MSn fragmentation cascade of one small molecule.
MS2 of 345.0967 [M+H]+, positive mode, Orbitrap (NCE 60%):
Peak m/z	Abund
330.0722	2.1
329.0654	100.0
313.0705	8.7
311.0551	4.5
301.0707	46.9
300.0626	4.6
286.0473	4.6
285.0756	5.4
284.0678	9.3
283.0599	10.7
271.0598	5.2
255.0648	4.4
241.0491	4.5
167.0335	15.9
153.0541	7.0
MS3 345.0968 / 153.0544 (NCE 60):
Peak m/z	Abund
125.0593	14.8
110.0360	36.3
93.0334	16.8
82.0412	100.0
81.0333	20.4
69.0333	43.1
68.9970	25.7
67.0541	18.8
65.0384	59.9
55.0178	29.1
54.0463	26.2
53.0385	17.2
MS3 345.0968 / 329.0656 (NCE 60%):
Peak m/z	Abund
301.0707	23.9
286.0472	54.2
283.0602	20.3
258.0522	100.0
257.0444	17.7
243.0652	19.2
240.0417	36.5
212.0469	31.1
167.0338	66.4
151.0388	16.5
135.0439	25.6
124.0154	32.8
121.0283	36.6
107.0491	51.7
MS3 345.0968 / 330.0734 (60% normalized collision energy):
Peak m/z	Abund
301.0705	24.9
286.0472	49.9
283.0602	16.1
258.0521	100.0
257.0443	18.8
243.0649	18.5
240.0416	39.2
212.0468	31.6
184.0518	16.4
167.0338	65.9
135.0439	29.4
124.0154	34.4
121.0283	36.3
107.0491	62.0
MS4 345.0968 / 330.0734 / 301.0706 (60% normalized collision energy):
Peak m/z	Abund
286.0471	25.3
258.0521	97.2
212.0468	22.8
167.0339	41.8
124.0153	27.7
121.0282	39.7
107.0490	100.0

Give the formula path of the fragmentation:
C18H17O7+, minus CH4 gives C17H13O7+
C18H17O7+, minus CH3 gives C17H14O7+, minus CHO gives C16H13O6+
{"formula": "C18H16O7", "class": "Phenylpropanoids and polyketides > Flavonoids", "smiles": "COc1cc(O)c2c(=O)c(O)c(-c3ccc(OC)c(OC)c3)oc2c1", "name": "Quercetin 3',4',7-trimethyl ether", "reported_from": "Dasiphora fruticosa"}
